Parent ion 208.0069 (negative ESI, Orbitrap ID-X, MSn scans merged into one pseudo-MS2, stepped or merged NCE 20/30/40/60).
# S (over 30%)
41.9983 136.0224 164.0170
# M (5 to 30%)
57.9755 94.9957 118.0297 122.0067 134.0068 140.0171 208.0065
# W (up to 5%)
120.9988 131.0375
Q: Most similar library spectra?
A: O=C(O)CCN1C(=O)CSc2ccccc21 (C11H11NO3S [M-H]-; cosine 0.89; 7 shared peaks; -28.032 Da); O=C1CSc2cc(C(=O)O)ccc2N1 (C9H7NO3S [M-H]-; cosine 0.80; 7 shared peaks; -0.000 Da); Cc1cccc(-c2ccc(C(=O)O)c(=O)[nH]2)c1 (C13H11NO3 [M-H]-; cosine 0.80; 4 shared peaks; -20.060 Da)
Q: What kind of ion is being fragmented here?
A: [M-H]-
Q: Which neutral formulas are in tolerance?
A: C9H7NO3S (-2.3 ppm), C6H5F2NO5 (+2.9 ppm), C7HF2N5O (-3.5 ppm); 4 CHNOPSFCl formulas within 5 ppm
Q: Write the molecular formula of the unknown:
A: C9H7NO3S
Q: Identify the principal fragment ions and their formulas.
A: 164.0170 C8H6NOS-, 140.0171 C6H6NOS-, 136.0224 C7H6NS-, 134.0068 C7H4NS-, 122.0067 C6H4NS-, 118.0297 C7H4NO-, 57.9755 CNS-, 41.9983 CNO-
Q: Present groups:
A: carboxylic acid; lactam; thioether; benzene ring
Q: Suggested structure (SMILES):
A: O=C1CSc2ccc(C(=O)O)cc2N1
